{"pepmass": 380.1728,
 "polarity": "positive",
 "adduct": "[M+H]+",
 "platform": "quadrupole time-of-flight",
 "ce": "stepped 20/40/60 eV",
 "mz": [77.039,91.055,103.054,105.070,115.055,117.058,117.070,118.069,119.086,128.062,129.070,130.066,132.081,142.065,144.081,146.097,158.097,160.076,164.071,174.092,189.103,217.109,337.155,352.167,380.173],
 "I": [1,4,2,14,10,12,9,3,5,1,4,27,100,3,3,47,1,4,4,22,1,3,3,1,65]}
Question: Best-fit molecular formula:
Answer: C20H21N5O3
Question: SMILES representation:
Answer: COc1ccc(-c2nnn(CC(=O)N3CCc4ccccc4C3)n2)cc1OC
Question: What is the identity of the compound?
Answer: 2-[5-(3,4-dimethoxyphenyl)-2H-1,2,3,4-tetrazol-2-yl]-1-(1,2,3,4-tetrahydroisoquinolin-2-yl)ethan-1-one
